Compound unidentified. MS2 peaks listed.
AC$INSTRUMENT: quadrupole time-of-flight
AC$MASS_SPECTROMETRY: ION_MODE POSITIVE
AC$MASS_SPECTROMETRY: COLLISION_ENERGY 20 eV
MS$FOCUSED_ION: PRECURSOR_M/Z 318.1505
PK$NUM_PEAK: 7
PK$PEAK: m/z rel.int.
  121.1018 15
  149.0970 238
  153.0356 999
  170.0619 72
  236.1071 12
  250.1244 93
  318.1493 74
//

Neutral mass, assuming [M+H]+: 318.1505 - 1.0073 = 317.1432 Da.
38 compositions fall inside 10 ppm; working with C18H20FNO3 (+1.6 ppm; RDBE 9).
Candidate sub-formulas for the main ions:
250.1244 C14H17FNO2+, loss of C4H4O
170.0619 C8H9FNO2+, loss of C10H12O
153.0356 C8H6FO2+, loss of C10H15NO
Annotated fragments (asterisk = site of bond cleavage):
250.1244 *C1CCCCCN1C(=O)c1ccc(OC)cc1F
170.0619 *N(*)C(=O)c1ccc(OC)cc1F
153.0356 *C(=O)c1ccc(OC)cc1F
Final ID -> COc1ccc(C(=O)N2CCCCCC2c2ccco2)c(F)c1 | C18H20FNO3
Exact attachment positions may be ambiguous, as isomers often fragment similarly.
